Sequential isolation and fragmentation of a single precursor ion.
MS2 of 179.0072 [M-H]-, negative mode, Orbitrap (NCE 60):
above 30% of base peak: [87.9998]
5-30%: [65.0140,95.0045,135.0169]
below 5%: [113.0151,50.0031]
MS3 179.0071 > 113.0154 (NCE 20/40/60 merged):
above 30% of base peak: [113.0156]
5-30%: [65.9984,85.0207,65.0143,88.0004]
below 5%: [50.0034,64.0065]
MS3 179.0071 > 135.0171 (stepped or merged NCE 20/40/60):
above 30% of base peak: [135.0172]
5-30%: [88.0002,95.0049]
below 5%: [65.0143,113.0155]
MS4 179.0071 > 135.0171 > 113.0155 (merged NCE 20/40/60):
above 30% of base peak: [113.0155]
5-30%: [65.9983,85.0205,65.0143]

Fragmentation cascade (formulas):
C5H2F3N2O2- -(CF2O)-> C4H2FN2O-
C5H2F3N2O2- -(CO2)-> C4H2F3N2-
{"formula": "C5H3F3N2O2", "smiles": "O=C(O)c1nc[nH]c1C(F)(F)F"}
